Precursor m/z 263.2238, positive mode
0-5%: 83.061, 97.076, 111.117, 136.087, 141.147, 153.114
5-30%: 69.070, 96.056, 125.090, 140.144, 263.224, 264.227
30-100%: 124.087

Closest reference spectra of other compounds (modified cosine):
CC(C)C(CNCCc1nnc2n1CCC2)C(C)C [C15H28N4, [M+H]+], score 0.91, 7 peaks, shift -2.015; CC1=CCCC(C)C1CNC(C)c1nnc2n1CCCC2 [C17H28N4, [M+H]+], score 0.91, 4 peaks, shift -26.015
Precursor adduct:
[M+H]+
Formula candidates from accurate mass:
C12H27FN4O (-1.4 ppm), C15H26N4 (+3.0 ppm), C14H31ClN2 (-4.0 ppm), C14H30O4 (+8.1 ppm), C12H30N4S (-9.9 ppm)
Give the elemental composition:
C15H26N4
Parent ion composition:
C15H27N4+
Major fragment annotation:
140.144 C9H18N+, 124.087 C6H10N3+, 111.117 C8H15+, 96.056 C4H6N3+, 69.070 C5H9+
Detected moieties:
secondary amine
Structure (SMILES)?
CC1CC(C)(C)CC1NCCc1nnc2n1CCC2
Which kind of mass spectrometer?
Bruker timsTOF Pro 2
Which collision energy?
20/40/60 eV combined
Collision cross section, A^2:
169.2
